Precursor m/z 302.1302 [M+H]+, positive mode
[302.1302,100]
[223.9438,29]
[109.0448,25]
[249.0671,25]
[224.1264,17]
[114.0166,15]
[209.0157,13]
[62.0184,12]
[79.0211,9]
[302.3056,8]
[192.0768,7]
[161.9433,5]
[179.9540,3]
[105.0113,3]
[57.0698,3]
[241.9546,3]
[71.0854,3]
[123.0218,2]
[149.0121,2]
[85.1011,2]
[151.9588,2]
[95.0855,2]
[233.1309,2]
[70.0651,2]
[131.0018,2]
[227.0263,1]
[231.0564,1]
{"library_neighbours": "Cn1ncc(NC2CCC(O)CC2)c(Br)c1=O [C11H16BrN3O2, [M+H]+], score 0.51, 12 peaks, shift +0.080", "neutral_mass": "301.1227", "formula": "C16H16FN3O2", "fragments": "249.0671 C15H9N2O2+; 192.0768 C9H10N3O2+; 109.0448 C7H6F+", "smiles": "Fc1cccc(Cn2nc(C(=O)N3CCCC3)ccc2=O)c1", "instrument": "Orbitrap ID-X", "collision_energy": "20% (normalized)"}
